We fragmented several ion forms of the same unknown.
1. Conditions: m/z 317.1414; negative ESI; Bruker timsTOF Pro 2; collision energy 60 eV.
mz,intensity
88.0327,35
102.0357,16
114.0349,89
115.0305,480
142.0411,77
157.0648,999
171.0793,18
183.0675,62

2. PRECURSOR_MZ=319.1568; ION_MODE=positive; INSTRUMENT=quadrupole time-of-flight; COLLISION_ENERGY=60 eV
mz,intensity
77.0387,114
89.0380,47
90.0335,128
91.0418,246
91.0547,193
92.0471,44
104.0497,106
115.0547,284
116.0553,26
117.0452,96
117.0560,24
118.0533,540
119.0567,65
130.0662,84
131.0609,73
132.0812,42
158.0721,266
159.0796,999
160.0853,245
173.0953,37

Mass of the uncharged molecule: 318.1487 from 317.1414 as [M-H]-, 318.1495 from 319.1568 as [M+H]+.
- State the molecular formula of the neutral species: C19H18N4O
- Write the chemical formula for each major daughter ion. from the [M-H]- precursor, 183.0675 C10H7N4-; 142.0411 C8H4N3-; 114.0349 C8H4N-; 88.0327 C7H4-
- What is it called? 4-(5-methyl-4H-1,2,4-triazol-3-yl)-N-(1-phenylcyclopropyl)benzamide
- Structure, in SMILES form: Cc1nnc(-c2ccc(C(=O)NC3(c4ccccc4)CC3)cc2)[nH]1
